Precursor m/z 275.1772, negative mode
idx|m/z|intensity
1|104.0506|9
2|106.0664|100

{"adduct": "[M-H]-", "formula": "C16H24N2O2", "smiles": "Cc1ccc(NC(=O)CN(C)C(=O)CC(C)(C)C)cc1", "instrument": "Bruker timsTOF Pro 2", "collision_energy": "60 eV", "ccs": "174.4"}
